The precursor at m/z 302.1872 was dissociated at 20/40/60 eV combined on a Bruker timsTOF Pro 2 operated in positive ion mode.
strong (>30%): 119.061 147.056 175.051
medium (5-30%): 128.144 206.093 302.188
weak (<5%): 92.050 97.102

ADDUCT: [M+H]+
FORMULA: C17H23N3O2
SMILES: CC1CCC(N(C)C(=O)Cn2c(=O)[nH]c3ccccc32)CC1
